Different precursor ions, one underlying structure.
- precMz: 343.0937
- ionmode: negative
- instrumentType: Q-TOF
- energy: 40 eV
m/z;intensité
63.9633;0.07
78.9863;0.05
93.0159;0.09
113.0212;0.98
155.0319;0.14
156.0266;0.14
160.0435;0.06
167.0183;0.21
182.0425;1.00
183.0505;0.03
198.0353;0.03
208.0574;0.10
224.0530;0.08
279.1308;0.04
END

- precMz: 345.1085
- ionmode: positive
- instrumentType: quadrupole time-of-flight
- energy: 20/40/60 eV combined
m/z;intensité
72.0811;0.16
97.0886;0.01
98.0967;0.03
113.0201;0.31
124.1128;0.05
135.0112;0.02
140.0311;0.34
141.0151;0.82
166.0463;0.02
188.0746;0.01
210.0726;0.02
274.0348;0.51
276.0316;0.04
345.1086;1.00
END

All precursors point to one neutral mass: 344.1010 from 343.0937 as [M-H]-, 344.1012 from 345.1085 as [M+H]+.
FORMULA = C15H18F2N2O3S
FRAGMENTS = from the [M-H]- precursor, 208.0574 C11H8F2NO-; 182.0425 C9H6F2NO-; 156.0266 C7H4F2NO-; 155.0319 C8H5F2O-; 113.0212 C6H3F2-
SMILES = O=C(NC1CS(=O)(=O)CC1N1CCCC1)c1ccc(F)c(F)c1
